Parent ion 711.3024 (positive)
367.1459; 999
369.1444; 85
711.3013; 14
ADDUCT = [2M+Na]+
FORMULA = C19H24N2O2S
INSTRUMENT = Bruker timsTOF Pro 2
COLLISION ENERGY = stepped 20/40/60 eV
CCS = 268.0
